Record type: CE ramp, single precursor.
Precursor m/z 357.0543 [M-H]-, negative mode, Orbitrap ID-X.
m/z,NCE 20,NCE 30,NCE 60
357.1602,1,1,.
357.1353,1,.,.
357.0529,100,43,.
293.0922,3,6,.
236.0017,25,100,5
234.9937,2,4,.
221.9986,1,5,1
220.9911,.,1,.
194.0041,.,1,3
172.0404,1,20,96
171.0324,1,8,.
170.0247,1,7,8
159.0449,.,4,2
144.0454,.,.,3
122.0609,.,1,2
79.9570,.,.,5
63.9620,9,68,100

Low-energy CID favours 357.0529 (C17H13N2O5S-), whereas high-energy CID favours 63.9620 (O2S-).
{"fragments": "236.0017 C10H6NO4S-; 63.9620 O2S-", "formula": "C17H14N2O5S", "class": "Naphthalenes / Naphthalene sulfonic acids and derivatives", "smiles": "c1(N=Nc2cc(C)ccc2O)c(O)cc(S(=O)(=O)O)c2ccccc12", "name": "Calmagite"}
